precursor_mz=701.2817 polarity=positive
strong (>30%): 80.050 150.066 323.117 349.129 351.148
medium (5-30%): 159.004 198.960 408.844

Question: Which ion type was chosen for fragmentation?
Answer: [2M+H]+
Question: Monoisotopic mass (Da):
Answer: 350.1354
Question: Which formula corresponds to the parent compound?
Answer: C17H17F3N4O
Question: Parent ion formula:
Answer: C34H35F6N8O2+
Question: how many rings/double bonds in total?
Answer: 10
Question: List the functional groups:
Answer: amide; secondary amine; benzene ring; pyrazole; trifluoromethyl
Question: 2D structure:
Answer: O=C(c1[nH]nc2c1CNCC2)N1CCc2cc(C(F)(F)F)ccc2C1
Question: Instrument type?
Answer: Bruker timsTOF Pro 2
Question: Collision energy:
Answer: 60 eV
Question: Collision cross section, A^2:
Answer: 250.7
